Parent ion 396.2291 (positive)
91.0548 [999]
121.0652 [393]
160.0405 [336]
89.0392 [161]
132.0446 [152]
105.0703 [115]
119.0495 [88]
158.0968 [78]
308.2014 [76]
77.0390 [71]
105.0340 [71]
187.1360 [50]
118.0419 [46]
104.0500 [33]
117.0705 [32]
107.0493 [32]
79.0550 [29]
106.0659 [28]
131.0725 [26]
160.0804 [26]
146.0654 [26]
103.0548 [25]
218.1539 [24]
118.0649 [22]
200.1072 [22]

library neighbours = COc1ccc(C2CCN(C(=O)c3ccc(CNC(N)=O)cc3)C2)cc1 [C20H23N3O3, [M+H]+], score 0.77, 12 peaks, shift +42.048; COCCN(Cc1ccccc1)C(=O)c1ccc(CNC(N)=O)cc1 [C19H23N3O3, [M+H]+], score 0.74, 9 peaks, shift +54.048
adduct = [M+H]+
formula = C23H29N3O3
diagnostic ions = 121.0652 = methoxybenzyl; 105.0340 = benzoyl; 91.0548 = benzyl/tropylium; 77.0390 = phenyl
groups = amide, methoxy, urea, benzene ring, piperidine
smiles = C(N)(=O)NCc1ccc(C(=O)N2CCC(CCc3ccc(OC)cc3)CC2)cc1
instrument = Bruker timsTOF Pro 2
collision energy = 60 eV
ccs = 208.8
